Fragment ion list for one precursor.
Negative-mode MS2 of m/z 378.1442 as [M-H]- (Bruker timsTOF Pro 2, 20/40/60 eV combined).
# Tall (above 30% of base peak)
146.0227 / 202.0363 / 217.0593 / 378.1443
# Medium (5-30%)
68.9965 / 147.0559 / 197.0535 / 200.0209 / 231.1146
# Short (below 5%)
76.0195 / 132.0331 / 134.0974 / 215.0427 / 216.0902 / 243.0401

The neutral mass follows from [M-H]- as 378.1442 + 1.0073 = 379.1515 Da.
My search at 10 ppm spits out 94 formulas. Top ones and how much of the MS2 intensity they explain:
C14H18FN9O3 -0.5 ppm, 100%
C15H22N7O3P -1.8 ppm, 100%
C19H20F3N3O2 +1.9 ppm, 100%
C17H17N9O2 +2.5 ppm, 100%
Both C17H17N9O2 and C19H20F3N3O2 rationalize the MS/MS pattern to the same extent, and the correct formula is C19H20F3N3O2 (+1.9 ppm, RDBE 10).
Assigned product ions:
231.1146 C13H15N2O2-, loss of C6H4F3N
217.0593 C9H8F3N2O-, loss of C10H11NO
202.0363 C8H5F3N2O-, loss of C11H14NO
197.0535 C9H7F2N2O-, loss of C10H12FNO
146.0227 C6H3F3N-, loss of C13H16N2O2
Give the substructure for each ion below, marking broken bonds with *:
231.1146 *C(=O)N(C)CC(=O)Nc1c(C)cc(C)cc1C
217.0593 *CN(C)C(=O)c1ccc(C(F)(F)F)nc1
202.0363 *N(C)C(=O)c1ccc(C(F)(F)F)nc1
146.0227 *c1ccc(C(F)(F)F)nc1
Formula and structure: C19H20F3N3O2; Cc1cc(C)c(NC(=O)CN(C)C(=O)c2ccc(C(F)(F)F)nc2)c(C)c1
